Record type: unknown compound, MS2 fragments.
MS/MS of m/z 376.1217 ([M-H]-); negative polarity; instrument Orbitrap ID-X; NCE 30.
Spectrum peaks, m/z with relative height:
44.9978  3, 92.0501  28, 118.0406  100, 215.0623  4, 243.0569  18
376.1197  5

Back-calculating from [M-H]-, 376.1217 + 1.0073 yields a neutral mass of 377.1290 Da.
Mass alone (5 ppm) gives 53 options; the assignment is C20H16FN5O2, error +0.5 ppm, RDBE 15.
Interpretation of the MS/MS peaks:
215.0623 C12H8FN2O-, loss of C8H7N3O
118.0406 C6H4N3-, loss of C14H11FN2O2
Fragment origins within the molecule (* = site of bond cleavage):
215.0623 *NCc1ccc(Oc2cccnc2)c(F)c1
118.0406 *n1nnc2ccccc21
Formula C20H16FN5O2 - structure O=C(Cn1nnc2ccccc21)NCc1ccc(Oc2cccnc2)c(F)c1.
